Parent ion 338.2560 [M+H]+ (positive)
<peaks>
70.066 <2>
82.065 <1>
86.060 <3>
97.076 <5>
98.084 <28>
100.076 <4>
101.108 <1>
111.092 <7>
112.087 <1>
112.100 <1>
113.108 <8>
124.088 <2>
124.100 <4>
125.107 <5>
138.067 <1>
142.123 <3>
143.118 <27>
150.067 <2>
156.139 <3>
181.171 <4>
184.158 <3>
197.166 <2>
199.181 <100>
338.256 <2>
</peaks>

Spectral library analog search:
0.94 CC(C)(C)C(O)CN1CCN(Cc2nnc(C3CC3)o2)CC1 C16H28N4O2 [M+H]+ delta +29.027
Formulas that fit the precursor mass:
C14H32FN5O3 (-0.6 ppm), C15H36N3O3P (-2.1 ppm), C17H31N5O2 (+2.8 ppm), C16H35NO6 (+6.8 ppm); 9 CHNOPSFCl formulas within 10 ppm
Elemental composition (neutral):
C17H31N5O2
Parent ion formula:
C17H32N5O2+
Anyone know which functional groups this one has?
amide; alcohol; tertiary amine; piperazine; pyrazole
Molecular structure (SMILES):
Cc1cc(NC(=O)CN2CCN(CC(O)C(C)(C)C)CC2)n(C)n1
MS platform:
Bruker timsTOF Pro 2
Collision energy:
40 eV
CCS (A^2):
192.6
